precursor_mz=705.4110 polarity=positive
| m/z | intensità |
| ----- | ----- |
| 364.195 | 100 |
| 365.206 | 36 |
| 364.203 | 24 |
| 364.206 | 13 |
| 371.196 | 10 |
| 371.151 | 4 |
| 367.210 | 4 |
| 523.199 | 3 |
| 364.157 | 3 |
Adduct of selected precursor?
[2M+Na]+
Neutral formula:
C20H27N3O2
Instrument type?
Bruker timsTOF Pro 2
Energy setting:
20 eV
Collision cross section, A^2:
263.3
